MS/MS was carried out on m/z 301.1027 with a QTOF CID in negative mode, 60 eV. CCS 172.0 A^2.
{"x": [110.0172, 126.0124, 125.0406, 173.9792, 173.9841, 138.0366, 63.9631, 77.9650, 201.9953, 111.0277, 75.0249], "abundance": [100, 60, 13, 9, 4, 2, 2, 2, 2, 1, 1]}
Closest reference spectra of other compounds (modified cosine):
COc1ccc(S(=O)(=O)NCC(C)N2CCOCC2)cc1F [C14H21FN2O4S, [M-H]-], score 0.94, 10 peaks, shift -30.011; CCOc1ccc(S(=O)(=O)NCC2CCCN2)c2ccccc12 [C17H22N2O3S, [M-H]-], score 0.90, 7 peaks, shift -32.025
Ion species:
[M-H]-
State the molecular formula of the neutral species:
C13H19FN2O3S
MS2 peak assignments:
173.9792 C6H3FO3S-, 125.0406 C7H6FO-, 110.0172 C6H3FO-
SMILES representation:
COc1ccc(S(=O)(=O)NCC2CCCCN2)cc1F
